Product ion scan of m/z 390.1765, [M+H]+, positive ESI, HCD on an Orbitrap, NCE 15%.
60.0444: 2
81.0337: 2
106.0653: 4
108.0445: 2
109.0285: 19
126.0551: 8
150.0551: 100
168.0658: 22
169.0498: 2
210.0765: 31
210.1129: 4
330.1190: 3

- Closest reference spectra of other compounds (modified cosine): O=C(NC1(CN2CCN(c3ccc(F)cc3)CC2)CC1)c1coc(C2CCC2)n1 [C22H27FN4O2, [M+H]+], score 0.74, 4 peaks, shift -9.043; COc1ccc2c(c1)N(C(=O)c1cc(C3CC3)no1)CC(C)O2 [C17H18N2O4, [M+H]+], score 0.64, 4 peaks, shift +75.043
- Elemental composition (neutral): C17H27NO9
- Identify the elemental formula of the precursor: C17H28NO9+
- MS2 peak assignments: 210.1129 C11H16NO3+, 210.0765 C10H12NO4+, 168.0658 C8H10NO3+, 126.0551 C6H8NO2+, 109.0285 C6H5O2+
- Neutral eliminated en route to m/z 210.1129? C6H12O6
- Class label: Organooxygen compounds / Carbohydrates and carbohydrate conjugates
- What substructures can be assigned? ester, amide
- Give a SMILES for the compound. CC(=O)NC1C(OC(C)C)OC(COC(C)=O)C(OC(C)=O)C1OC(C)=O
